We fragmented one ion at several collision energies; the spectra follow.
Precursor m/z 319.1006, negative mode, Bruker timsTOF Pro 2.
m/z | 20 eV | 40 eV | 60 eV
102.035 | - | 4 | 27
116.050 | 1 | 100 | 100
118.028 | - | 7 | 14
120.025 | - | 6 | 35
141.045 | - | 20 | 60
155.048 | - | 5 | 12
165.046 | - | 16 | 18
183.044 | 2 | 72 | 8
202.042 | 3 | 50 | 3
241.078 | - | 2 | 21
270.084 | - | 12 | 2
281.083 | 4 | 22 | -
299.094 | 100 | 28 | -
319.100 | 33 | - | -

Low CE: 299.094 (C18H11N4O-) most intense. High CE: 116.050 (C8H6N-) most intense.
ADDUCT: [M-H]-
FRAGMENTS: 299.094 C18H11N4O-; 281.083 C18H9N4-; 202.042 C10H5FN3O-; 183.044 C10H5N3O-; 141.045 C9H5N2-; 116.050 C8H6N-; 102.035 C7H4N-
FORMULA: C18H13FN4O
SMILES: Cc1c(C#N)cccc1C(=O)Nc1cn[nH]c1-c1ccccc1F
NAME: 3-cyano-N-[3-(2-fluorophenyl)-1H-pyrazol-4-yl]-2-methylbenzamide
